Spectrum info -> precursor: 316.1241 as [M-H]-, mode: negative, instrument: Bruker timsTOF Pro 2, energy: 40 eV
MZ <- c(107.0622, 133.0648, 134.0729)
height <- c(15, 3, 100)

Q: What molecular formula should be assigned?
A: C15H19N5OS
Q: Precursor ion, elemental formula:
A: C15H18N5OS-
Q: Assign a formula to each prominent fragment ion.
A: 134.0729 C7H8N3-, 107.0622 C6H7N2-
Q: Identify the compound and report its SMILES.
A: Cc1cnc(C(C)CNC(=O)Nc2cnc(C3CC3)nc2)s1
Q: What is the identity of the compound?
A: 1-(2-cyclopropylpyrimidin-5-yl)-3-[2-(5-methyl-1,3-thiazol-2-yl)propyl]urea
